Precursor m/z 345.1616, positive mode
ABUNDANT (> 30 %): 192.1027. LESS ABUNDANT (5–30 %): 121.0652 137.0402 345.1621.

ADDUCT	[M+H]+
NEUTRAL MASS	344.1536
FORMULA	C19H21FN2O3
FRAGMENTS	137.0402 C8H6FO+, 121.0652 C8H9O+
SMILES	CCNC(=O)COc1cccc(CNC(=O)c2cc(C)ccc2F)c1
NAME	N-({3-[(ethylcarbamoyl)methoxy]phenyl}methyl)-2-fluoro-5-methylbenzamide
INSTRUMENT	Bruker timsTOF Pro 2
COLLISION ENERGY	20 eV
CCS	173.1
